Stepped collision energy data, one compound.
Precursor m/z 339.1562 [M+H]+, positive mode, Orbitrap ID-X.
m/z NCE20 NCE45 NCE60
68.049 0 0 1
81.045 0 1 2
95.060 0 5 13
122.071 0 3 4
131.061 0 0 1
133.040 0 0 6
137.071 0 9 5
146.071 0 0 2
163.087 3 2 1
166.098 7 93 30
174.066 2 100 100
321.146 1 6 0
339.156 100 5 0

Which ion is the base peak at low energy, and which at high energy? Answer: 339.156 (C17H19N6O2+) and 174.066 (C9H8N3O+), respectively.
fragments: 174.066 C9H8N3O+; 166.098 C8H12N3O+
formula: C17H18N6O2
smiles: n1c(C)[nH]c2cc(NC(=O)c3cc(N4CCOCC4)ncn3)ccc12
